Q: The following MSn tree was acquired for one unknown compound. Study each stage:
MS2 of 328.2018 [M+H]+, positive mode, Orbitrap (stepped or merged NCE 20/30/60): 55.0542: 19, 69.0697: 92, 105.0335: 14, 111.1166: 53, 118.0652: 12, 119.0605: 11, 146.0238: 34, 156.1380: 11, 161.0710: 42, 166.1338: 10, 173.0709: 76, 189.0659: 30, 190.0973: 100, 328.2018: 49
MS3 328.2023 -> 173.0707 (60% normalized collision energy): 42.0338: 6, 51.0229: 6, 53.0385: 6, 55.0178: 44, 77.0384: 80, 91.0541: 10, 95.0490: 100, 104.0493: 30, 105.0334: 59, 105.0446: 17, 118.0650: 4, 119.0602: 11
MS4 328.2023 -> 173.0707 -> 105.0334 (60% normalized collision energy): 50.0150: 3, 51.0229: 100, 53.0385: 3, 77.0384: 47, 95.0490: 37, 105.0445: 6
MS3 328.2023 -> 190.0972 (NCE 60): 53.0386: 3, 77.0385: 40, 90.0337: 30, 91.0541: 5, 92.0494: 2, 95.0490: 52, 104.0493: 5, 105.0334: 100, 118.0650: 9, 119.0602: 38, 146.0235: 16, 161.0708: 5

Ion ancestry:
C19H26N3O2+ -(C9H17NO)-> C10H9N2O+
C19H26N3O2+ -(C9H14O)-> C10H12N3O+
Q: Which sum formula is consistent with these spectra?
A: C19H25N3O2
Q: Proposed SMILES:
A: CC1(C)CCC(C(=O)NCCc2nnc(-c3ccccc3)o2)CC1
